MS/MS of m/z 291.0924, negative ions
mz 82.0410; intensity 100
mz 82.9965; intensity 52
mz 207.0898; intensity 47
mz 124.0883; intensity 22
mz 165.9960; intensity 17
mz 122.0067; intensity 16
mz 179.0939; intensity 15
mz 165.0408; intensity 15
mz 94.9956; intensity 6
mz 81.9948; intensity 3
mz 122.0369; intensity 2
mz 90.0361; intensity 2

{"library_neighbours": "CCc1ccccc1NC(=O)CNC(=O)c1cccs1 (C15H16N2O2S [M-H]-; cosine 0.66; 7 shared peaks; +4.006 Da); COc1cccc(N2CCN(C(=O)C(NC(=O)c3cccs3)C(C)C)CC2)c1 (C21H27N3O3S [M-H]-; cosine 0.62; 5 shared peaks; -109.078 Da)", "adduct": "[M-H]-", "formula": "C13H16N4O2S", "fragments": "207.0898 C9H11N4O2-, 82.9965 C4H3S-, 82.0410 C3H4N3-", "smiles": "CC(C)n1nccc1NC(=O)CNC(=O)c1cccs1", "instrument": "Bruker timsTOF Pro 2", "collision_energy": "40 eV", "ccs": "170.9"}
